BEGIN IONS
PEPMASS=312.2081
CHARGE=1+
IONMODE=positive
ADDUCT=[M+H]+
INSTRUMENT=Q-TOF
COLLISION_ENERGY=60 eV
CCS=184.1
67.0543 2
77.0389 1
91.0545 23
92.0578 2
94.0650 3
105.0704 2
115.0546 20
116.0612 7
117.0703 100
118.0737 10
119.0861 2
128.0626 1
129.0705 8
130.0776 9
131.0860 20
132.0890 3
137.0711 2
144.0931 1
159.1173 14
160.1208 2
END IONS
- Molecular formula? C19H25N3O
- Canonical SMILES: CC(NC(=O)N1CCC(C#N)CC1)c1ccc2c(c1)CCCC2
